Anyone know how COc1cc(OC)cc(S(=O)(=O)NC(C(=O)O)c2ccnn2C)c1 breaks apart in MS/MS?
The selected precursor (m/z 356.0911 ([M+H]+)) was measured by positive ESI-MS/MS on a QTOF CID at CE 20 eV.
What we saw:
    356.091:0.48 [C14H18N3O6S+]
    338.081:0.05 [C14H16N3O5S+]
    312.102:0.06 [C13H18N3O4S+]
    185.028:0.02 [C8H9O3S+]
    155.069:0.14
    154.062:0.04 [C6H8N3O2+]
    139.050:0.16 [C6H7N2O2+]
    111.079:1.00 [C7H11O+]
    110.072:0.58 [C5H8N3+]
    108.056:0.02 [C5H6N3+]
    96.056:0.27 [C4H6N3+]
    83.060:0.06 [C4H7N2+]
